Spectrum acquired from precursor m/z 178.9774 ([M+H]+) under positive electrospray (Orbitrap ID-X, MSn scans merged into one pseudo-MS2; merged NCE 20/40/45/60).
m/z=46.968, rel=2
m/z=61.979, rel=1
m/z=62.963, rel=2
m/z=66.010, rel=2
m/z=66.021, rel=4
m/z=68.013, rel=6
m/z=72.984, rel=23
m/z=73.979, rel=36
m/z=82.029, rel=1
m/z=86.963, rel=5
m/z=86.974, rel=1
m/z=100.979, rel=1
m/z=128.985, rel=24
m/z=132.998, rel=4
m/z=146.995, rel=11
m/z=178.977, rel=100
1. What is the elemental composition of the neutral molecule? C5H4Cl2N2O
2. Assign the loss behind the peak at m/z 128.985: CH3Cl
3. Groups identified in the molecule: methoxy, aryl chloride
4. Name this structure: 3,6-dichloro-4-methoxypyridazine
5. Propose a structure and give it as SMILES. COc1cc(Cl)nnc1Cl
